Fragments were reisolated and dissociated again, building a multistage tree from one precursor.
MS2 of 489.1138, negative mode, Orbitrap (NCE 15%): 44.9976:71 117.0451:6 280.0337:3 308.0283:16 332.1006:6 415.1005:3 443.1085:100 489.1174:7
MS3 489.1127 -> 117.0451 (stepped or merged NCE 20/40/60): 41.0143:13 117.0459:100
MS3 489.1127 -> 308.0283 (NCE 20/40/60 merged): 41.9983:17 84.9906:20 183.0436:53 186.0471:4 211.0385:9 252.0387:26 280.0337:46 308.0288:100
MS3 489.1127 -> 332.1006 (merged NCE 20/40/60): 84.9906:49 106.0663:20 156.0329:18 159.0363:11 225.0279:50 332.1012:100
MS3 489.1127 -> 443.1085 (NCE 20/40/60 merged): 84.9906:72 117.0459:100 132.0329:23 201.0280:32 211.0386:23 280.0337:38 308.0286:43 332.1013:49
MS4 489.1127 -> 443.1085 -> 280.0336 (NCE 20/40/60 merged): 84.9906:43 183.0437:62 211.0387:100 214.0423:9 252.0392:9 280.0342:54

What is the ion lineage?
C21H16F3N6O5- -(CH2O2)-> C20H14F3N6O3-
1. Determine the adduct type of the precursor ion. [M+HCOO]-
2. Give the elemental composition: C20H15F3N6O3
3. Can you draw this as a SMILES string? CN(C(=O)Cn1cnc2c(nnn2-c2ccc(OC(F)(F)F)cc2)c1=O)c1ccccc1
